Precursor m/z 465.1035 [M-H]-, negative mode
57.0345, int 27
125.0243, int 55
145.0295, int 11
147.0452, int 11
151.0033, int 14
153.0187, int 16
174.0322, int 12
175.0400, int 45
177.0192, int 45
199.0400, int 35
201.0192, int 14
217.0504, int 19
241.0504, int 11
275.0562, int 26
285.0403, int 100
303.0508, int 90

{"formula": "C21H22O12", "fragments": "303.0508 C15H11O7-; 285.0403 C15H9O6-; 275.0562 C14H11O6-; 199.0400 C12H7O3-; 177.0192 C9H5O4-; 175.0400 C10H7O3-; 125.0243 C6H5O3-; 57.0345 C3H5O-", "class": "Phenylpropanoids and polyketides / Flavonoids", "groups": "ketone; phenol; alcohol; glycoside; benzene ring", "smiles": "O=C1c2c(O)cc(OC3OC(CO)C(O)C(O)C3O)cc2OC(c2ccc(O)c(O)c2)C1O", "name": "Taxifolin 7-glucoside", "reported_from": "Rhododendron prunifolium, Rhododendron bakeri", "instrument": "Orbitrap ID-X, MSn scans merged into one pseudo-MS2", "collision_energy": "merged NCE 20/30/40/60"}
